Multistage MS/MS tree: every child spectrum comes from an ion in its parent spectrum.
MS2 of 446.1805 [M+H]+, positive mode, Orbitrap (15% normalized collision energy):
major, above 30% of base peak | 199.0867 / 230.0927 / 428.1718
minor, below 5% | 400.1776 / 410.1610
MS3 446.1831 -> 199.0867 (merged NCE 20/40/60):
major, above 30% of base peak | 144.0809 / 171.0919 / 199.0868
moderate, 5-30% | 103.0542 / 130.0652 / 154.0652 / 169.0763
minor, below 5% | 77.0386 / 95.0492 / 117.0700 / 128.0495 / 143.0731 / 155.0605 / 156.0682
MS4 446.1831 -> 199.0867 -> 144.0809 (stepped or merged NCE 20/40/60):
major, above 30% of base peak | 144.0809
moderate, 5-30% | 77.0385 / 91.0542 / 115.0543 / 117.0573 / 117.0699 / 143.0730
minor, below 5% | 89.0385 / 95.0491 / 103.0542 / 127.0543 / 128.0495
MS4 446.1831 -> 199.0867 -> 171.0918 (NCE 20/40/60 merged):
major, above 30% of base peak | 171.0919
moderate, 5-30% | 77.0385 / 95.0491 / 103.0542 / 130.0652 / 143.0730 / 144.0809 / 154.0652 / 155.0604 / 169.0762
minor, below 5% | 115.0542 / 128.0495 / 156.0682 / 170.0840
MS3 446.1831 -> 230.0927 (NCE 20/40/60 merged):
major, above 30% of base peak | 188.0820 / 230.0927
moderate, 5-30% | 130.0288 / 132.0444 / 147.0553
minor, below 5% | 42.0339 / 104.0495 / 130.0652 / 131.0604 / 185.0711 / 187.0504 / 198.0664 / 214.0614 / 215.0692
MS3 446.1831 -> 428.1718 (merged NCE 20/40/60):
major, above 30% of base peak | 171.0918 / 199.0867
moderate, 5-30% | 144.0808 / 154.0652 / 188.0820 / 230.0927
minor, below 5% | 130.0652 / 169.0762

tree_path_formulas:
C24H24N5O4+ -(C12H13N3O3)-> C12H11N2O+ -(C2HNO)-> C10H10N+
C24H24N5O4+ -(C12H13N3O3)-> C12H11N2O+ -(CO)-> C11H11N2+
C24H24N5O4+ -(C12H12N2O2)-> C12H12N3O2+
C24H24N5O4+ -(H2O)-> C24H22N5O3+
{"formula": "C24H23N5O4", "class": "Organoheterocyclic compounds > Diazanaphthalenes > Benzodiazines", "name": "Fumiquinazoline a", "smiles": "CC1NC2N(C1=O)c1ccccc1C2(O)CC1C(=O)NC(C)c2nc3ccccc3c(=O)n21"}
